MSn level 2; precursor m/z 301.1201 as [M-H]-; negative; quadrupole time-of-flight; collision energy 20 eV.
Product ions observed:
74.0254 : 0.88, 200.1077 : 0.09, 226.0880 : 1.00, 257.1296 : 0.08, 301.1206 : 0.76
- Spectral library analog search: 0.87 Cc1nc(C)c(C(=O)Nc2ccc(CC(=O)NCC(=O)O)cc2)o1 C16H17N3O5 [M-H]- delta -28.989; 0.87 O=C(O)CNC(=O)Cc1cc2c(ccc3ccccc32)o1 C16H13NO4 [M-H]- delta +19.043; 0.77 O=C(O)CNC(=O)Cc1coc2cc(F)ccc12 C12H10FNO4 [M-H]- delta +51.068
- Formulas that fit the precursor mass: C16H18N2O4 (+2.4 ppm), C15H23ClO4 (-3.7 ppm), C12H22F3O3P (+5.0 ppm), C16H18F4O (-6.6 ppm), C16H21ClF2O (+8.2 ppm); 40 CHNOPSFCl formulas within 10 ppm
- What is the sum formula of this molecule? C16H18N2O4
- What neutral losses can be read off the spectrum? CO2 (carbon dioxide) to 257.1296, C2H5NO2 (glycine) to 226.0880
- Substructure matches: carboxylic acid; amide; benzene ring
- Write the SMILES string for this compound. O=C(O)CNC(=O)Cc1ccc(NC(=O)C2CC=CC2)cc1
